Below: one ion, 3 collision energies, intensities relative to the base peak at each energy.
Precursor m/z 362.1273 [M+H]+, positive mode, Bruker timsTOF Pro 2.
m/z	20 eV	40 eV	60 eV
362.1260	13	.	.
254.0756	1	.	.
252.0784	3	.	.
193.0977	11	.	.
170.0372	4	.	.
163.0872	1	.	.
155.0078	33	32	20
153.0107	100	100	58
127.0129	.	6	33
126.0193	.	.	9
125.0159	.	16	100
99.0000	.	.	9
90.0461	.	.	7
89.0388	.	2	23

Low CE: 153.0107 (C8H6ClO+) most intense. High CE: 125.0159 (C7H6Cl+) most intense.
Q: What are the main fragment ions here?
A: 193.0977 C10H13N2O2+; 153.0107 C8H6ClO+; 125.0159 C7H6Cl+; 89.0388 C7H5+
Q: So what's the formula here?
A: C18H20ClN3O3
Q: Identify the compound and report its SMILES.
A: Cc1cccc(C(=O)NC2(c3nc(C4CC4)no3)CCOCC2)c1Cl
